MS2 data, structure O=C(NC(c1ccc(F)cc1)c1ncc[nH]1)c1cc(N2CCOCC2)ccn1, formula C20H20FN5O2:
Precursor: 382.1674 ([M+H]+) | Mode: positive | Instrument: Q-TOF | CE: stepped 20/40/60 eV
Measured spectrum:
121.0450 2 / 128.0499 2 [C9H6N+] / 148.0561 11 / 163.0871 63 [C9H11N2O+] / 174.0593 8 [C10H7FN2+]
175.0671 57 [C10H8FN2+] / 181.0977 4 / 191.0824 4 [C10H11N2O2+] / 208.1086 100 [C10H14N3O2+] / 314.1308 3 [C17H17FN3O2+]
382.1680 24 [C20H21FN5O2+]
CCS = 199.0
